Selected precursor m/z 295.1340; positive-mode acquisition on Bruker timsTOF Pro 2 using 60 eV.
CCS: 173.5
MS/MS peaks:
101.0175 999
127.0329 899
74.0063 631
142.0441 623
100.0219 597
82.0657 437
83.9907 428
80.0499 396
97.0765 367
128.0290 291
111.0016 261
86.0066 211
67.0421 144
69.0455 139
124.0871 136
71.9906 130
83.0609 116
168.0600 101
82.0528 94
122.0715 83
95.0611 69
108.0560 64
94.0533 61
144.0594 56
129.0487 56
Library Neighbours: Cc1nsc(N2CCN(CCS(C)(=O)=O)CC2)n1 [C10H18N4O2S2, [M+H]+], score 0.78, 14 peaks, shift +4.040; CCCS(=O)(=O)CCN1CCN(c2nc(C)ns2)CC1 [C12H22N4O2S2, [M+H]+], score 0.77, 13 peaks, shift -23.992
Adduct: [M+H]+
Neutral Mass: 294.1263
Formula: C12H18N6OS
Fragments: 142.0441 C5H8N3S+, 127.0329 C5H7N2S+, 101.0175 C3H5N2S+, 83.9907 C3H2NS+, 82.0657 C5H8N+
Rdbe: 7
Smiles: C(c1nc(CC)no1)N1CCN(c2nc(C)ns2)CC1
Name: 1-[(3-ethyl-1,2,4-oxadiazol-5-yl)methyl]-4-(3-methyl-1,2,4-thiadiazol-5-yl)piperazine
